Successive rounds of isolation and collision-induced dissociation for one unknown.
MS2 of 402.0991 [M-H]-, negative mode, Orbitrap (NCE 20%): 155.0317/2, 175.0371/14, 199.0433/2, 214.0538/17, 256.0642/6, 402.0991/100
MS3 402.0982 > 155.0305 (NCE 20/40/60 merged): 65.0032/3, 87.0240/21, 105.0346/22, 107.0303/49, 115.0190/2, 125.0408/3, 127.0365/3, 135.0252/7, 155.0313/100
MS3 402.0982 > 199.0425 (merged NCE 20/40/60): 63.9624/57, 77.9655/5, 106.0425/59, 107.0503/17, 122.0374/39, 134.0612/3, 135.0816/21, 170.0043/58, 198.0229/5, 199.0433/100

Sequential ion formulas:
C18H19F3NO4S- -(C9H8F3NO)-> C9H11O3S-
What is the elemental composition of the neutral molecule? C18H20F3NO4S. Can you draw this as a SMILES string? c1cc(C(F)(F)F)ccc1C(O)CNS(=O)(=O)c1ccc(OCC)c(C)c1.
